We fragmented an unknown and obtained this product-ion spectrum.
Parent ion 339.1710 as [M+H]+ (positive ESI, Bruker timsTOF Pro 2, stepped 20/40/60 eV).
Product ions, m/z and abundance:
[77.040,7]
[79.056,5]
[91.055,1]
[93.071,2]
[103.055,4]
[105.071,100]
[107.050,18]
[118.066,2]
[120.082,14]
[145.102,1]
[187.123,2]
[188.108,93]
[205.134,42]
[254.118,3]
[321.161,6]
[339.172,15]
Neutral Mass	338.1630
Precursor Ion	C20H23N2O3+
Fragments	205.134 C12H17N2O+, 188.108 C12H14NO+, 120.082 C8H10N+, 107.050 C7H7O+, 105.071 C8H9+
Diagnostic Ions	77.040 = phenyl
Formula	C20H22N2O3
Rdbe	11
Groups	amide, lactam, phenol, benzene ring
Smiles	O=C(Cc1ccccc1O)NCc1ccccc1CN1CCCC1=O
